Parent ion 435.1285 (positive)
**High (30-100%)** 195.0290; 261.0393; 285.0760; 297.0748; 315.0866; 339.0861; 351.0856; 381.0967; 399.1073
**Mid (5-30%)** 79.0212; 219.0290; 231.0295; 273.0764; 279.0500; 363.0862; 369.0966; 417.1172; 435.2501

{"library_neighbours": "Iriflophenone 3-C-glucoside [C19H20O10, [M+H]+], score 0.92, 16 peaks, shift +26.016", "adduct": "[M+H]+", "neutral_mass": "434.1213", "candidate_formulas": "C21H22O10 (-0.2 ppm), C25H23ClN2OS (-1.7 ppm), C14H22N6O8S (-1.7 ppm), C12H28Cl2N8OS2 (+1.8 ppm), C17H21ClF6N2O2 (+3.8 ppm); 135 CHNOPSFCl formulas within 5 ppm", "formula": "C21H22O10", "precursor_ion": "C21H23O10+", "fragments": "339.0861 C19H15O6+; 315.0866 C17H15O6+; 285.0760 C16H13O5+", "smiles": "O=C1CC(c2ccc(O)cc2)Oc2cc(O)c(C3OC(CO)C(O)C(O)C3O)c(O)c21", "name": "Naringenin-6-C-glucoside", "instrument": "Orbitrap ID-X", "collision_energy": "NCE 20%"}
